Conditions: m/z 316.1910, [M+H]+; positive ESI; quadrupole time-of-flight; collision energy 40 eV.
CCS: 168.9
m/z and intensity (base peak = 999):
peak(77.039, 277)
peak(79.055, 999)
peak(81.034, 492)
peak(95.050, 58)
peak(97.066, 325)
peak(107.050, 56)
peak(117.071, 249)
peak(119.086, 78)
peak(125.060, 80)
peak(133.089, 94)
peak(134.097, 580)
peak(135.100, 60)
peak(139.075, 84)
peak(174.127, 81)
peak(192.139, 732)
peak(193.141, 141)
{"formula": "C19H25NO3", "smiles": "Cc1ccccc1C1CN(C(=O)C2CC3CCC2O3)C(C)CO1"}
